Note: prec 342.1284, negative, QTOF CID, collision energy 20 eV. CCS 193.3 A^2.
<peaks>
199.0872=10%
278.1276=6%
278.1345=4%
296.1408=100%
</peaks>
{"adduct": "[M-H]-", "formula": "C18H21N3O2S", "fragments": "296.1408 C17H18N3O2-; 278.1276 C17H16N3O-; 199.0872 C12H11N2O-", "groups": "amide, thioether, benzene ring, indole", "name": "N-(cyclopropylmethyl)-3-(6-methyl-1H-indole-2-carbonyl)-1,3-thiazolidine-4-carboxamide", "smiles": "Cc1ccc2cc(C(=O)N3CSCC3C(=O)NCC3CC3)[nH]c2c1"}
